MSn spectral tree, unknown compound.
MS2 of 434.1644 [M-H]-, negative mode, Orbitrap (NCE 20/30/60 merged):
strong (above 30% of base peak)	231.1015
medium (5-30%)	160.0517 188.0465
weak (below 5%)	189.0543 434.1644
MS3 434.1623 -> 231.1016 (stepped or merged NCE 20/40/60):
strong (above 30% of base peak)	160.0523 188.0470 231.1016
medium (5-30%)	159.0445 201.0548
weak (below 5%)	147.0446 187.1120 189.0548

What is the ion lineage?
C22H28NO6S- -(C8H13NO3S)-> C14H15O3-
1. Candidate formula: C22H29NO6S
2. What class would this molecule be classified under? Organic acids and derivatives > Carboxylic acids and derivatives
3. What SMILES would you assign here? CCCCc1cc(=O)oc2c(C)c(OC(C)C(=O)NC(CCSC)C(=O)O)ccc12
4. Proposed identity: EiM07-16990
